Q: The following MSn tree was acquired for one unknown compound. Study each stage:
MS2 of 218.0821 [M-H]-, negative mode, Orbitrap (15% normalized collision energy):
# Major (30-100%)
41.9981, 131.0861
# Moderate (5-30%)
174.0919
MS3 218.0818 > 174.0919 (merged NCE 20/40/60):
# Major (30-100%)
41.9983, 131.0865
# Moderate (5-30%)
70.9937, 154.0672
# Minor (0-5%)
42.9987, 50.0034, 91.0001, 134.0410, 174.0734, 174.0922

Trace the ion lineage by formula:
C12H12NO3- -(CO2)-> C11H12NO-
Q: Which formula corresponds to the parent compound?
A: C12H13NO3
Q: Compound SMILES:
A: O=C1CCC(C(=O)O)(c2ccccc2)CN1
